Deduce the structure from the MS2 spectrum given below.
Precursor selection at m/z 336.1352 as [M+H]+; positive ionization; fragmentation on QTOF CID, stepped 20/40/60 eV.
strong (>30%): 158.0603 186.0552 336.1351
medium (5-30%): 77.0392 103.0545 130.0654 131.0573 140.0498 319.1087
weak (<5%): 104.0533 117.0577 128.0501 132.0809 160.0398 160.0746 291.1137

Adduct [M+H]+ -> M = 336.1352 - 1.0073 = 335.1279 Da
Filtering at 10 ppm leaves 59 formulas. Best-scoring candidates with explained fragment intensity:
C17H22NO4P -2.2 ppm, 80%
C19H17N3O3 +2.8 ppm, 90%
C9H15F2N9O3 +4.0 ppm, 89%
C13H18N7O2P +5.9 ppm, 80%
In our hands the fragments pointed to C19H17N3O3: +2.8 ppm, RDBE 13.
Diagnostic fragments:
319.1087 C19H15N2O3+, loss of ammonia (H3N)
186.0552 C11H8NO2+, loss of C8H10N2O
158.0603 C10H8NO+, loss of C9H10N2O2
140.0498 C10H6N+, loss of C9H12N2O3
130.0654 C9H8N+, loss of C10H10N2O3
103.0545 C8H7+, loss of C11H11N3O3
77.0392 C6H5+, loss of C13H13N3O3; phenyl
So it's Cc1nc(-c2ccco2)ccc1C(=O)Nc1cccc(C(N)=O)c1C, which fits C19H17N3O3.
